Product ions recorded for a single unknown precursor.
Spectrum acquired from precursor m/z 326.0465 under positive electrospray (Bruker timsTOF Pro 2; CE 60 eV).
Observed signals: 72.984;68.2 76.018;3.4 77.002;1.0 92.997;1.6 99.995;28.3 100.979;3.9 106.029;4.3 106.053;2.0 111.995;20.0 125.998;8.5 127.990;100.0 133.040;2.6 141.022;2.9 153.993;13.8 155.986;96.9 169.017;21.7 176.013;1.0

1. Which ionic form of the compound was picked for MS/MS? [M+H]+
2. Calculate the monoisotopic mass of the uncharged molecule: 325.0385
3. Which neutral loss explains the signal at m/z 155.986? C8H11ClN2
4. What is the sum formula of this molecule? C14H13Cl2N3O2
5. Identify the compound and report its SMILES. c1(N(C)C(=O)c2cnc(OCC)c(Cl)c2)ccc(Cl)cn1
